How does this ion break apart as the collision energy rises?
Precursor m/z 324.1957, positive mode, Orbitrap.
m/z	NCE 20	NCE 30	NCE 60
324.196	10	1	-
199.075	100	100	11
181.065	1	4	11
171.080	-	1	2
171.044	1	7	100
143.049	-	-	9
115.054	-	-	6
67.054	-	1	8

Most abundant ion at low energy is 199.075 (C13H11O2+); at high energy it is 171.044 (C11H7O2+).
Name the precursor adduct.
[M+H]+
Fragment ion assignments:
199.075 C13H11O2+, 181.065 C13H9O+, 171.044 C11H7O2+
Deduce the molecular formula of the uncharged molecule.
C21H25NO2
Which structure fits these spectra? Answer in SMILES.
CCOc1ccc2ccccc2c1C(=O)NCCC1=CCCCC1
